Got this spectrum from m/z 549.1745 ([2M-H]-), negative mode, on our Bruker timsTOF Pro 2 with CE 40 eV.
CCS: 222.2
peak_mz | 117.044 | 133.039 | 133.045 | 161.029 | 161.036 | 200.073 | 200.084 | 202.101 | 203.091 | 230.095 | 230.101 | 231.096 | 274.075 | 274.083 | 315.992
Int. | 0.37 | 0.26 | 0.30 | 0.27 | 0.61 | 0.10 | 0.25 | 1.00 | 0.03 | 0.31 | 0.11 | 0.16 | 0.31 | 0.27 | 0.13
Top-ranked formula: C13H13N3O4. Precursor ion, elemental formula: C26H25N6O8-. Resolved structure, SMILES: Cc1nc(C(=O)N2CCOCC2C(=O)O)ccc1C#N. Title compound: 4-(5-cyano-6-methylpyridine-2-carbonyl)morpholine-3-carboxylic acid.
